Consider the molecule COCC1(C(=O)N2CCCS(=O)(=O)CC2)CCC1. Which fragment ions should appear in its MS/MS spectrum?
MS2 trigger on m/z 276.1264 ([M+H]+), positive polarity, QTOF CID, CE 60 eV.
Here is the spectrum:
67.055 100
69.071 8
71.051 9
99.080 36
104.016 14
121.032 5
Ion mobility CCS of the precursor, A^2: 157.1
